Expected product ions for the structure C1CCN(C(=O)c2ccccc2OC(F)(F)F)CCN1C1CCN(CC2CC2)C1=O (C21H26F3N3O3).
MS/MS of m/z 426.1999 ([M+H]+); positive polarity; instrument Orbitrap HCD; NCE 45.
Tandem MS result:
> 30 %: 84.0806 [C5H10N+], 189.0155 [C8H4F3O2+], 246.0733 [C11H11F3NO2+], 315.1310 [C15H18F3N2O2+]. 5–30 %: 55.0541 [C4H7+], 56.0494 [C3H6N+], 123.0238 [C7H4FO+], 174.0912 [C11H12NO+], 195.1489 [C11H19N2O+], 258.0733 [C12H11F3NO2+], 272.0890 [C13H13F3NO2+]. ≤ 5 %: 193.1332 [C11H17N2O+].
